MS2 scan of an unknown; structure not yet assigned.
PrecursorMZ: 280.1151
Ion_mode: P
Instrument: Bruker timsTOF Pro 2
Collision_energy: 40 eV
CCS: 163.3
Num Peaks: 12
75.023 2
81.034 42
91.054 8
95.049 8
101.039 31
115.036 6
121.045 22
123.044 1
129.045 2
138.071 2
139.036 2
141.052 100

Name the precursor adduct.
[M+H]+
Fragment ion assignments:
141.052 C8H7F2+, 121.045 C8H6F+, 101.039 C8H5+, 91.054 C7H7+, 81.034 C5H5O+
Identify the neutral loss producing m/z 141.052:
C7H9NO2
Anyone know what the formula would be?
C15H15F2NO2
Hydrogen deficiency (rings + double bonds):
8
Functional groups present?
amide, benzene ring, furan, aryl fluoride
Elucidated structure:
c1cc(C(C)NC(=O)CCc2ccco2)cc(F)c1F
